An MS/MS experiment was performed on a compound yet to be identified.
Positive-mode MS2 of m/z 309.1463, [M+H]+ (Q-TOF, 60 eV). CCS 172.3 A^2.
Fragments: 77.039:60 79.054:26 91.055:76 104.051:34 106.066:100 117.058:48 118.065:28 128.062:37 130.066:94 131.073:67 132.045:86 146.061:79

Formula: C16H16N6O
Name: N-{3-[({1H-pyrazolo[3,4-d]pyrimidin-4-yl}amino)methyl]phenyl}cyclopropanecarboxamide
Smiles: O=C(Nc1cccc(CNc2ncnc3[nH]ncc23)c1)C1CC1
